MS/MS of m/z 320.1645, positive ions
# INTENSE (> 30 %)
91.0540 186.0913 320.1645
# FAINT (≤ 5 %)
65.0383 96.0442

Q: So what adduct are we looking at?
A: [M+H]+
Q: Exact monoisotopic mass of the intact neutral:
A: 319.1572
Q: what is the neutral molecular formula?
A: C21H21NO2
Q: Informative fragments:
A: 91.0540 = benzyl/tropylium
Q: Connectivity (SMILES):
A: COc1cccc(C2CC3C(=O)C=CC2N3Cc2ccccc2)c1
Q: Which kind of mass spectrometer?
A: Orbitrap ID-X
Q: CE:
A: stepped or merged NCE 20/30/60
